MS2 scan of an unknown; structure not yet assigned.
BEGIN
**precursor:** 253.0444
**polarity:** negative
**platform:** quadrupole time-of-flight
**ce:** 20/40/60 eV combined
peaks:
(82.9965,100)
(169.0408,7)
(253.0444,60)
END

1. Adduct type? [M-H]-
2. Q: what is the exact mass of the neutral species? 254.0514
3. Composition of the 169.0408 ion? C10H5N2O-
4. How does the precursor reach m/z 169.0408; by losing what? C4H4S
5. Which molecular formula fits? C14H10N2OS
6. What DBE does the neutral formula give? 11
7. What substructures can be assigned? amide, benzene ring, pyridine, thiophene
8. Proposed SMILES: O=C(Nc1cccc2ncccc12)c1cccs1
